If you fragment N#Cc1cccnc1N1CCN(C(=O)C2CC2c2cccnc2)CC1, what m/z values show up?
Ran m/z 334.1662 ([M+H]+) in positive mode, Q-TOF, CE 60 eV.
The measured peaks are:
+++ [> 30 %]	91.0550 [C7H7+], 117.0578 [C8H7N+], 118.0655 [C8H8N+]
++ [5–30 %]	128.0501 [C9H6N+]
+ [≤ 5 %]	78.0348 [C5H4N+], 89.0394 [C7H5+], 90.0473 [C7H6+], 101.0390 [C8H5+], 105.0456 [C6H5N2+], 116.0502 [C8H6N+]
